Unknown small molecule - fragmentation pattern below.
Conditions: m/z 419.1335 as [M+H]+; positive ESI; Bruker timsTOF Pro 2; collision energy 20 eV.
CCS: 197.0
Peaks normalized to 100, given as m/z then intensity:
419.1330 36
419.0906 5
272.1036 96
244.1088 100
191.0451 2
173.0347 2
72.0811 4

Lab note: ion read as [M+H]+, so M = 419.1335 - 1.0073 = 418.1262 Da.
Neutral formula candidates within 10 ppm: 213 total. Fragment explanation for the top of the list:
C15H15FN10O4 +0.1 ppm, 100%
C17H18F4N4O4 -0.5 ppm, 100%
C16H19N8O4P -1.1 ppm, 100%
C20H17F3N4O3 +2.3 ppm, 100%
No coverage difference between C20H17F3N4O3 and C15H15FN10O4 was observed; formula = C20H17F3N4O3 (+2.3 ppm, RDBE 13).
Main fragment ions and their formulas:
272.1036 C14H14N3O3+, loss of C6H4F3N
72.0811 C4H10N+, loss of C16H8F3N3O3
Substructure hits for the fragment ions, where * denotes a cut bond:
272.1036 *C(=O)CN(CCC)C(=O)c1n[nH]c(=O)c2ccccc12
72.0811 *CN(*)CCC
Candidate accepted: C(CC)N(CC(=O)Nc1ccc(F)c(F)c1F)C(=O)c1n[nH]c(=O)c2ccccc12, C20H17F3N4O3.
